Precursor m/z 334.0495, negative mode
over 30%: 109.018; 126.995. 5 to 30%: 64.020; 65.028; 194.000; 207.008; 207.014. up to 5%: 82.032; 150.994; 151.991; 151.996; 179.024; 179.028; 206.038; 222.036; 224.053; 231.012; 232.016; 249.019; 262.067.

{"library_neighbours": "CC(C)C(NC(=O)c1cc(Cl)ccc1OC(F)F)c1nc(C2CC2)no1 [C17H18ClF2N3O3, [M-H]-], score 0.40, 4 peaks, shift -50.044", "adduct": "[M-H]-", "formula": "C16H14ClNO5", "fragments": "232.016 C12H7ClNO2-; 194.000 C9H5ClNO2-; 151.991 C7H3ClNO-; 126.995 C6H4ClO-; 109.018 C5H3NO2-; 65.028 C4H3N-; 64.020 C4H2N-", "smiles": "O=C(O)c1ccc(C(=O)NC2CCCOc3cc(Cl)ccc32)o1", "instrument": "Bruker timsTOF Pro 2", "collision_energy": "40 eV", "ccs": "186.6"}
